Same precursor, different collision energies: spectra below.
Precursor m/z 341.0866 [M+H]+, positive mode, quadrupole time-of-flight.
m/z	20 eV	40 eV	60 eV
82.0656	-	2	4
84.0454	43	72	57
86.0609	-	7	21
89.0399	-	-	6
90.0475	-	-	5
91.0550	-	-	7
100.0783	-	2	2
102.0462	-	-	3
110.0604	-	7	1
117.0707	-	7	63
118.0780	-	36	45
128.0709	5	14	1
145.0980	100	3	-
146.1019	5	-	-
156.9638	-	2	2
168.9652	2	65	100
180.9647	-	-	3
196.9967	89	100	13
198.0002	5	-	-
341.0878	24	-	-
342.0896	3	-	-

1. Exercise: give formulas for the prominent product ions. 196.9967 C9H10Br+, 145.0980 C6H13N2O2+, 128.0709 C6H10NO2+, 118.0780 C9H10+, 117.0707 C9H9+, 86.0609 C4H8NO+, 84.0454 C4H6NO+
2. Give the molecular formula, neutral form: C15H21BrN2O2
3. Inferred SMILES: CC(C)(NC(=O)CC1CNCCO1)c1ccc(Br)cc1
